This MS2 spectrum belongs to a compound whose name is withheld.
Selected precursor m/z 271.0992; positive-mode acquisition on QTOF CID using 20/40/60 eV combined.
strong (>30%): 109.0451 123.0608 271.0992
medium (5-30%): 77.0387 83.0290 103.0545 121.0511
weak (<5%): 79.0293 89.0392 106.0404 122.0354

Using [M+H]+, the arithmetic 271.0992 - 1.0073 gives 270.0919 Da for M.
Elemental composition C14H11FN4O (+0.9 ppm, RDBE 11), picked from 27 formulas within 10 ppm.
Interpreting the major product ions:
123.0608 C8H8F+, loss of C6H4N4O
121.0511 C5H5N4+, loss of C9H7FO
109.0451 C7H6F+, loss of C7H6N4O; fluorobenzyl
103.0545 C8H7+, loss of C6H5FN4O
77.0387 C6H5+, loss of C8H7FN4O; phenyl
Assign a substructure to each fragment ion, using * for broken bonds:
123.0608 *CCc1ccc(F)cc1
109.0451 *Cc1ccc(F)cc1
103.0545 *CCc1ccc(*)cc1
77.0387 *c1ccc(*)cc1
Confirmed: Fc1ccc(CCc2nc(-c3cnccn3)no2)cc1 (C14H11FN4O).
